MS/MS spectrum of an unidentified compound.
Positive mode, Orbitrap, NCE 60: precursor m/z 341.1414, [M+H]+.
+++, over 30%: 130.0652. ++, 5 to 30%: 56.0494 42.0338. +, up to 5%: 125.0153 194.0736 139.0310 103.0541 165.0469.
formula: C20H21ClN2O
smiles: OC1(c2ccc(Cl)cc2)CCN(Cc2c[nH]c3ccccc23)CC1
